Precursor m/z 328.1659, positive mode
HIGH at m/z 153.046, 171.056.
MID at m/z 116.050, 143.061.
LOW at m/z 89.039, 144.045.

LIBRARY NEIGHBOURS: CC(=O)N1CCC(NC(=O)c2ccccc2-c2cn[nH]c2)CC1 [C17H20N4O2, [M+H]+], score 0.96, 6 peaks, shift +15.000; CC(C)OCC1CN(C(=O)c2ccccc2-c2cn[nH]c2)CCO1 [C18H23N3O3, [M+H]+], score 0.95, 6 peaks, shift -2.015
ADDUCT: [M+H]+
CANDIDATE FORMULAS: C18H21N3O3 (+1.0 ppm), C13H21F4N3O2 (+5.0 ppm), C16H18FN7 (-6.6 ppm), C11H26FN5OS2 (+7.2 ppm), C13H27FNO5P (-7.5 ppm); 37 CHNOPSFCl formulas within 10 ppm
FORMULA: C18H21N3O3
FRAGMENTS: 171.056 C10H7N2O+; 153.046 C10H5N2+; 116.050 C8H6N+
SMILES: O=C(c1ccccc1-c1cn[nH]c1)N1CCOC(C2CCCO2)C1
INSTRUMENT: Bruker timsTOF Pro 2
COLLISION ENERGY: 40 eV
CCS: 170.8
